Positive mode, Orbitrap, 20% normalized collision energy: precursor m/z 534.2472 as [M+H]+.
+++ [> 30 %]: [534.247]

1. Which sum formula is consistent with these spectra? C30H30F3N5O
2. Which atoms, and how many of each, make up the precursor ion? C30H31F3N5O+
